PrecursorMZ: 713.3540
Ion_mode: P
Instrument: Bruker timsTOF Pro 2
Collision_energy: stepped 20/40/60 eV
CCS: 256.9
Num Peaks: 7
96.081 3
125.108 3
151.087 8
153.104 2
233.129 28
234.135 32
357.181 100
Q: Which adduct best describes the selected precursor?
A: [2M+H]+
Q: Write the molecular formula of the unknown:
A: C20H24N2O4
Q: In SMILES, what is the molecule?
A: c1ccc(OC)c(OCc2ccc(C(=O)N3CC4CCN(C)C4C3)o2)c1
